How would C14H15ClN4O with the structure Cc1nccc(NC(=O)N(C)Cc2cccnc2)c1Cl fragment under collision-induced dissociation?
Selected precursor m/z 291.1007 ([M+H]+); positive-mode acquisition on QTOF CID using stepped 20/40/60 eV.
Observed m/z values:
#M/Z | RelativeIntensity | assignment
65.0389 | 0.05 | 
92.0501 | 0.50 | C6H6N+
94.0657 | 0.11 | C6H8N+
123.0925 | 0.30 | C7H11N2+
144.0219 | 0.06 | 
169.0172 | 1.00 | C7H6ClN2O+
291.1009 | 0.17 | C14H16ClN4O+
Ion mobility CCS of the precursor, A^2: 164.9
